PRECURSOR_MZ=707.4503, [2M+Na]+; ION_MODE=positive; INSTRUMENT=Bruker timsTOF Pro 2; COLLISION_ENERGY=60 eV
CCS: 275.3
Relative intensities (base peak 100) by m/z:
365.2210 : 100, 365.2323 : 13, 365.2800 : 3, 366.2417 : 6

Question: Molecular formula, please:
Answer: C21H30N2O2
